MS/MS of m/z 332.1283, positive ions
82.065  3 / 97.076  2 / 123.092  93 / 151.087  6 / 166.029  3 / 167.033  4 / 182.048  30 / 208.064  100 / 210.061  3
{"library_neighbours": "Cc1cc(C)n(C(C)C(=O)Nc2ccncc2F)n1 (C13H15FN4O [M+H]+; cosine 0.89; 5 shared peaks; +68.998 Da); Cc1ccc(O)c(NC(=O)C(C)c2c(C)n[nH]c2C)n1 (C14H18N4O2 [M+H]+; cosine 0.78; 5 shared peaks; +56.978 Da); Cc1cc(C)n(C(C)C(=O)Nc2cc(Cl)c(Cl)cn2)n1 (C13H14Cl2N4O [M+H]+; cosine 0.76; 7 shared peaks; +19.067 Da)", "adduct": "[M+H]+", "formula": "C16H18ClN5O", "fragments": "208.064 C10H11ClN3+, 182.048 C8H9ClN3+, 151.087 C8H11N2O+, 123.092 C7H11N2+", "smiles": "c1ccc(Cl)c2c1nc(NC(=O)C(C)n1nc(C)cc1C)n2C", "instrument": "Bruker timsTOF Pro 2", "collision_energy": "40 eV", "ccs": "180.0"}
